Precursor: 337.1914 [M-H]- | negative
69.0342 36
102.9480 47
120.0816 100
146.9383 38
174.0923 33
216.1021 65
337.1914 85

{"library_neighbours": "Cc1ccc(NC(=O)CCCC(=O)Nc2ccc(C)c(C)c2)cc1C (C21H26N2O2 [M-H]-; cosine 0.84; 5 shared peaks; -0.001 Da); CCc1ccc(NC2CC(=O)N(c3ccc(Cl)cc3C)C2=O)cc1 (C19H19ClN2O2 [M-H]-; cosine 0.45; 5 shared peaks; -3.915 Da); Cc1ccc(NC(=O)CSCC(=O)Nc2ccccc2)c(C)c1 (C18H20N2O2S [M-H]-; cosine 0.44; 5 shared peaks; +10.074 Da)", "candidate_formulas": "C13H30N4O4S (-0.3 ppm), C11H24F2N8O2 (-1.0 ppm), C21H26N2O2 (-2.2 ppm); 14 CHNOPSFCl formulas within 5 ppm", "formula": "C21H26N2O2", "smiles": "Cc1cccc(NC(=O)CCCC(=O)Nc2cccc(C)c2C)c1C", "instrument": "Orbitrap ID-X, MSn scans merged into one pseudo-MS2", "collision_energy": "stepped or merged NCE 20/30/40/60"}
